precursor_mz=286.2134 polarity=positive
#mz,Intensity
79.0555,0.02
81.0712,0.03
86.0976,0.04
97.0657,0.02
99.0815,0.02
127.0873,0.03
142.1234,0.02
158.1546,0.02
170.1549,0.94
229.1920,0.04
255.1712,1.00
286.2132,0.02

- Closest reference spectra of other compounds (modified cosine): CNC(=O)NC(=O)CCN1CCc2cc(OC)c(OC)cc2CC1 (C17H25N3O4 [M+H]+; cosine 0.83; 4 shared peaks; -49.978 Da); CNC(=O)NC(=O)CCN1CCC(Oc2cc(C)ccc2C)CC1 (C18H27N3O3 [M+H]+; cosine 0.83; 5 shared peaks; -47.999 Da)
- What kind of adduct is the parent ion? [M+H]+
- Possible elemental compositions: C14H27N3O3 (+3.1 ppm), C12H24FN7 (-5.6 ppm), C14H27F4N (-6.4 ppm), C9H25F2N7O (-9.6 ppm)
- Predicted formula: C14H27N3O3
- Product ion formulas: 255.1712 C13H23N2O3+; 229.1920 C12H25N2O2+; 170.1549 C10H20NO+; 127.0873 C6H11N2O+; 86.0976 C5H12N+
- Moieties: amide, imide, tertiary amine, urea
- Suggested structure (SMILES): CCCN(CCC(=O)NC(=O)NC)CC1CCCCO1
- Instrument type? Bruker timsTOF Pro 2
- Energy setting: 20/40/60 eV combined
- CCS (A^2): 169.7
